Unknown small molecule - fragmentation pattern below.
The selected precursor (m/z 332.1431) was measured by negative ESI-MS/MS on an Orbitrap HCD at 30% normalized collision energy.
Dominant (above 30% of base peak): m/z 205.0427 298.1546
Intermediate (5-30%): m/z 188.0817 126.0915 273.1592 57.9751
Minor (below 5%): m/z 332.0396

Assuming [M-H]-, subtracting the adduct gives 332.1431 + 1.0073 = 333.1504 Da for the neutral.
The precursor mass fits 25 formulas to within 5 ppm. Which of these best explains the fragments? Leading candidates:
C17H23N3O2S -2.2 ppm, 100%
C8H25FN7O2PS -2.5 ppm, 100%
C9H25ClFN7OS -3.0 ppm, 100%
Parsimony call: C17H23N3O2S (-2.2 ppm, RDBE 8) beats C8H25FN7O2PS, which covers the fragments equally but needs more heteroatom kinds.
Product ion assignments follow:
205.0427 C10H9N2OS-, loss of C7H13NO
126.0915 C7H12NO-, loss of C10H10N2OS
57.9751 CNS-, loss of C16H22N2O2
Likely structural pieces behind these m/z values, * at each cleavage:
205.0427 *C(=S)Nc1cccc(NC(=O)CC)c1
126.0915 *NC(=O)C1CCCCC1
In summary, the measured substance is CCC(=O)Nc1cccc(NC(=S)NC(=O)C2CCCCC2)c1, of composition C17H23N3O2S.
Isomeric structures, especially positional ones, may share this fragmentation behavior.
